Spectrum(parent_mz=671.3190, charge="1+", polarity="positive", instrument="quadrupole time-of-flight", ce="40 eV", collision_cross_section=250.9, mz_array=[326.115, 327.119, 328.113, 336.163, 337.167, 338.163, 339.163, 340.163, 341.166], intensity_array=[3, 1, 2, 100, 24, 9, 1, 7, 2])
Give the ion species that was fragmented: [2M+H]+
Monoisotopic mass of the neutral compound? 335.1555
Which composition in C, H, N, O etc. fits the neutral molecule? C18H25NO3S
Write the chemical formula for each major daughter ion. 336.163 C18H26NO3S+
